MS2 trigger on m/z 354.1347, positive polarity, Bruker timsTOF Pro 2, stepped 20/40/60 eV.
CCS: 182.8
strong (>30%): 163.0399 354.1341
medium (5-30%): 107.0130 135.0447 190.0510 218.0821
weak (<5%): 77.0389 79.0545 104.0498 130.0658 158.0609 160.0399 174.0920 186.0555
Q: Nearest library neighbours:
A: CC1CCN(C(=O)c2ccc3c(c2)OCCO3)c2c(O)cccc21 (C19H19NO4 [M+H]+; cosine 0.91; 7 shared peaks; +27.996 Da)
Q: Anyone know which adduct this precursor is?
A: [M+H]+
Q: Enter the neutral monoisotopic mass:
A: 353.1263
Q: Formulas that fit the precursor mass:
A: C20H19NO5 (+3.1 ppm), C13H22ClF2N5S (+6.2 ppm), C14H28NO3PS2 (+7.4 ppm), C9H23Cl2F2N7O (-9.9 ppm); 73 CHNOPSFCl formulas within 10 ppm
Q: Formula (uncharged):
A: C20H19NO5
Q: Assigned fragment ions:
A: 163.0399 C9H7O3+; 135.0447 C8H7O2+; 107.0130 C6H3O2+
Q: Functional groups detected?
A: ester, amide, methoxy, benzene ring
Q: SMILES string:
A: COC(=O)c1cccc2c1CCCN2C(=O)c1ccc2c(c1)OCCO2
